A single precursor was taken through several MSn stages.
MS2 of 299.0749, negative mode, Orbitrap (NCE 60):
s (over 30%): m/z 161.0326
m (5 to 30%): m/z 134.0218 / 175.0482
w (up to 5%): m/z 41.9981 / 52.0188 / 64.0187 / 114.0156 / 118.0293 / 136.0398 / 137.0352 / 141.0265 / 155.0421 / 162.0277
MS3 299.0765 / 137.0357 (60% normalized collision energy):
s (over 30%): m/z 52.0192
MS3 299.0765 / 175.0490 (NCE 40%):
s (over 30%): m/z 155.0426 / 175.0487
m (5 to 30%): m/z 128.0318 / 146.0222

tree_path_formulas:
C12H10F3N4O2-, minus C6H5F3N2 gives C6H5N2O2-
C12H10F3N4O2-, minus C5H4N2O2 gives C7H6F3N2-
{"adduct": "[M-H]-", "formula": "C12H11F3N4O2", "smiles": "CN(CCC#N)C(=O)C(=O)Nc1cc(C(F)(F)F)ccn1"}
